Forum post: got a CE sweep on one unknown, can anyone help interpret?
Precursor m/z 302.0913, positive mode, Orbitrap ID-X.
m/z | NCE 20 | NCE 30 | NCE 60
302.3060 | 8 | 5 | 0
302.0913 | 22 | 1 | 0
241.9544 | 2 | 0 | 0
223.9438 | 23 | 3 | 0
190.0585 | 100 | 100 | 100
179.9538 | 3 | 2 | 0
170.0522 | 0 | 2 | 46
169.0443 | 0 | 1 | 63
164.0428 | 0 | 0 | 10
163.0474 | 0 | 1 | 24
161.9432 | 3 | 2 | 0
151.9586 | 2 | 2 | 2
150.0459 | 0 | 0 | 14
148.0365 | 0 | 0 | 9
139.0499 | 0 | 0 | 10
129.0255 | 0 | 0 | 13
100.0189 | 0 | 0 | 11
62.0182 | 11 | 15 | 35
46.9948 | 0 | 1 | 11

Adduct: [M+H]+. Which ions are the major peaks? 190.0585 C7H7F3N3+, 170.0522 C7H6F2N3+, 164.0428 C5H5F3N3+, 150.0459 C7H5FN3+, 129.0255 C5H3F2N2+. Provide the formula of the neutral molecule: C13H11F4N3O. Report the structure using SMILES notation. Fc1ccc(OCCNc2nccc(C(F)(F)F)n2)cc1.
